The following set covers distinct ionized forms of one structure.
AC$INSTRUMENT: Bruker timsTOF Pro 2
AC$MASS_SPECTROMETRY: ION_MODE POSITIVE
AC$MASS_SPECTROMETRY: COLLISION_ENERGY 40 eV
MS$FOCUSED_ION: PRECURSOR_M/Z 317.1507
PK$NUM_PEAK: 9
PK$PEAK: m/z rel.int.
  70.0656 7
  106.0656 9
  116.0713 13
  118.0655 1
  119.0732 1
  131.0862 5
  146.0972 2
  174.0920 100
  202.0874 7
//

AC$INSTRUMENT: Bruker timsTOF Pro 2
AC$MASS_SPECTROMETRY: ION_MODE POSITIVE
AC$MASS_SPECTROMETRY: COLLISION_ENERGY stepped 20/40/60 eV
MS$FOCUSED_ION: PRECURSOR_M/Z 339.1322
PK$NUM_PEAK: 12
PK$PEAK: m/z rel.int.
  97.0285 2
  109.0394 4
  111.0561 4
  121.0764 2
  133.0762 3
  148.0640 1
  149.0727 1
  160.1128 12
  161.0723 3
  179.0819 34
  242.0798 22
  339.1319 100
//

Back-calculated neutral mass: 316.1434 from 317.1507 as [M+H]+; 316.1430 from 339.1322 as [M+Na]+.
Q: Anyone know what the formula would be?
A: C17H20N2O4
Q: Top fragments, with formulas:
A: from the [M+H]+ precursor, 202.0874 C12H12NO2+; 174.0920 C11H12NO+; 116.0713 C5H10NO2+; 106.0656 C7H8N+; 70.0656 C4H8N+
Q: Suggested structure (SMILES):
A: O=C(O)C1CCCN1C(=O)Cc1ccc(N2CCCC2=O)cc1
